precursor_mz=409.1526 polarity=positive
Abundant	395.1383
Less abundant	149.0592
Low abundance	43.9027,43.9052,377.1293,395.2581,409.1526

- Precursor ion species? [M+H]+
- Candidate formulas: C15H30F2O6S2 (+0.3 ppm), C13H31Cl2N4O4P (-1.7 ppm), C21H29ClN2S2 (-1.8 ppm), C16H32ClF2O3PS (-3.2 ppm), C18H24N4O5S (-3.5 ppm); 83 CHNOPSFCl formulas within 5 ppm
- Molecular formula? C18H24N4O5S
- Elucidated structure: COC(=O)c1ccc(Cn2nc(C3CCN(S(C)(=O)=O)CC3)n(C)c2=O)cc1
- MS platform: Orbitrap ID-X
- Energy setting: 20% (normalized)
